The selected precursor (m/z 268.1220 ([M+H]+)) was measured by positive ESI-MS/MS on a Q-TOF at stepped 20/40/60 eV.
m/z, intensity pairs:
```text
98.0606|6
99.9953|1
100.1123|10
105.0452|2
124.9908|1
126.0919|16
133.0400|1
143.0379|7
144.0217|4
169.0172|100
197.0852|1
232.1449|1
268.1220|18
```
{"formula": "C13H18ClN3O", "smiles": "C(=O)(Nc1ccnc(C)c1Cl)N(CC)CC(=C)C"}
